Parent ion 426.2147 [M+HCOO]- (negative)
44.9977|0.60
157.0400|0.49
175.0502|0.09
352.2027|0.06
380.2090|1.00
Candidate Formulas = C21H27N5O2 (+0.1 ppm), C17H32FNO7 (+0.6 ppm), C16H30F3N5S (-2.4 ppm), C19H32N3O3P (-4.3 ppm); 18 CHNOPSFCl formulas within 5 ppm
Formula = C21H27N5O2
Fragments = 380.2090 C21H26N5O2-
Neutral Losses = CH2O2 (formic acid from the adduct) to 380.2090
Rdbe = 11
Smiles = CC1(C)CN(C(=O)Cc2ccc(-n3cnnn3)cc2)CC2(CC3CCC2C3)O1
Instrument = Orbitrap ID-X
Collision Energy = NCE 20
